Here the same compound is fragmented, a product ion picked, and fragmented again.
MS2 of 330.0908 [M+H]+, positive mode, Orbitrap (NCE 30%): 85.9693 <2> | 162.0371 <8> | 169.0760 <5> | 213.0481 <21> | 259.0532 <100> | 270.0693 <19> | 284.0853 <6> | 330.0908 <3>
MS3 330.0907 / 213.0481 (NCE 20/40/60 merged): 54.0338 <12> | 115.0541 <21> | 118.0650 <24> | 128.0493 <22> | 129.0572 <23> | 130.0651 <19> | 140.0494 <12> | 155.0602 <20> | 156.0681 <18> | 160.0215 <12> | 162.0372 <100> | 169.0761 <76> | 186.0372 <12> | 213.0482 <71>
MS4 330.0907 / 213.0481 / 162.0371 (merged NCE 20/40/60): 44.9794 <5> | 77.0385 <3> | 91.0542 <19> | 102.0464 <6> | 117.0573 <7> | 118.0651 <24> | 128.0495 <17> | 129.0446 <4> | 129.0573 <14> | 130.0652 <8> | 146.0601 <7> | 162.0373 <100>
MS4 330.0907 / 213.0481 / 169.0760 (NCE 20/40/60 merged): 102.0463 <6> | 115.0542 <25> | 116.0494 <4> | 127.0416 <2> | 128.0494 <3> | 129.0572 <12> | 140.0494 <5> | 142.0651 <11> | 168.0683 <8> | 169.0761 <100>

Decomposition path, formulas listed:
C16H16N3O3S+, minus C4H7NO3 gives C12H9N2S+, minus C3HN gives C9H8NS+
C16H16N3O3S+, minus C4H7NO3 gives C12H9N2S+, minus CS gives C11H9N2+
Question: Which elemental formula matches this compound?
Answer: C16H15N3O3S
Question: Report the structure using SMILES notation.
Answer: COC(=O)CNC(=O)c1csc(-c2cc3ccccc3n2C)n1
